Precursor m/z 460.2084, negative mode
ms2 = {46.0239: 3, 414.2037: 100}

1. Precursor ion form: [M+HCOO]-
2. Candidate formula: C22H29N3O5
3. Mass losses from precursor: CH2O2 (formic acid from the adduct) to 414.2037
4. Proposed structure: COC(=O)c1c(C)[nH]c(C(=O)N2CCC(CC(=O)NCc3ccc(C)o3)CC2)c1C
5. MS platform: Orbitrap ID-X
6. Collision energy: 20% (normalized)
